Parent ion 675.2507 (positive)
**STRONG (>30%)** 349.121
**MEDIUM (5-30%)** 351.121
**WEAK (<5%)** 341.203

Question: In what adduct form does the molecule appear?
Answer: [2M+Na]+
Question: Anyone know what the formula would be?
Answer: C15H22N2O4S
Question: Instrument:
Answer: Bruker timsTOF Pro 2
Question: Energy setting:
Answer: 20 eV
Question: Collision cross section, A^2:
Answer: 258.1
